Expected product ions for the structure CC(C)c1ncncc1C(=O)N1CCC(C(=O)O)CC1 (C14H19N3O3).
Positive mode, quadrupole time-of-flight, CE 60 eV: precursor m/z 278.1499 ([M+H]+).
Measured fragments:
{82.065, 100} <C5H8N+>
{77.038, 94} <C6H5+>
{94.065, 87} <C6H8N+>
{80.050, 76} <C5H6N+>
{81.058, 59} <C5H7N+>
{67.055, 54} <C5H7+>
{79.054, 50} <C6H7+>
{96.081, 44} <C6H10N+>
CCS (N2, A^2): 166.3
